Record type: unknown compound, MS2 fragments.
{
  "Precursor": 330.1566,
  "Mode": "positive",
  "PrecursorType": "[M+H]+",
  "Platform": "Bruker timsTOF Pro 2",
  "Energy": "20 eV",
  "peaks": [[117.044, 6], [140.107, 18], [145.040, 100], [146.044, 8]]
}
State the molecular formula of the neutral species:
C16H19N5O3
Functional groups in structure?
carboxylic acid, amide, benzene ring, piperidine
Annotation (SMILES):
O=C(O)CCC1CCCCN1C(=O)c1cccc(-n2cnnn2)c1
